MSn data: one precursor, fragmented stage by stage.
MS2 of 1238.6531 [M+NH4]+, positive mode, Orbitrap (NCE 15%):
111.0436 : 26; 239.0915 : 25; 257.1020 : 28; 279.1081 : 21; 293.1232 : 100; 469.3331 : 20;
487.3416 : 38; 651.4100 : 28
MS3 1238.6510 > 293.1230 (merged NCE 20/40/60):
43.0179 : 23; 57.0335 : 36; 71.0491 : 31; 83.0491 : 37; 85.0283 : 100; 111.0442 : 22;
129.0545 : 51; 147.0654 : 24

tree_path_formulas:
C59H100NO26+ -(C47H79NO18)-> C12H21O8+
FORMULA: C59H96O26
CLASS: Prenol lipids / Terpene glycosides
NP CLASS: Terpenoids; Triterpenoids
SMILES: CC1OC(OC2C(O)COC(OC3C(C)OC(OC4C(OC(=O)C56CCC(C)(C)CC5C5=CCC7C8(C)CC(O)C(OC9OC(C)C(O)C(O)C9O)C(C)(CO)C8CCC7(C)C5(C)CC6O)OC(C)C(O)C4O)C(O)C3O)C2O)C(O)C(O)C1O
REPORTED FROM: Bellis perennis, Aster bellidiastrum
